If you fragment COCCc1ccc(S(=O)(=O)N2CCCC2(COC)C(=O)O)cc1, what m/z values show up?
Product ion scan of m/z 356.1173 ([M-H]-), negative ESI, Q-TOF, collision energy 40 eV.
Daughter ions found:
m/z, norm. int., label
199.044, 100, C9H11O3S-
135.082, 62, C9H11O-
166.009, 35, C8H6O2S-
165.002, 16, C8H5O2S-
63.962, 8, O2S-
151.077, 7, 
214.055, 6, C9H12NO3S-
102.047, 4, C8H6-
184.113, 3, 
64.970, 2, HO2S-
